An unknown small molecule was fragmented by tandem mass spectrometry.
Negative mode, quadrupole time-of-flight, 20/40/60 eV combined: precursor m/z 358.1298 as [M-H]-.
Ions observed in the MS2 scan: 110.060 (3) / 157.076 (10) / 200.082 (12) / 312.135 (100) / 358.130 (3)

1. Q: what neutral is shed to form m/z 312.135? NO2
2. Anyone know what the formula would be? C19H21NO6
3. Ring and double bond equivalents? 10
4. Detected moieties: carboxylic acid; amide; benzene ring; furan
5. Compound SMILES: c1(CCC(=O)NCc2cc(C(=O)O)c(C)o2)ccc2c(c1)OCCCO2
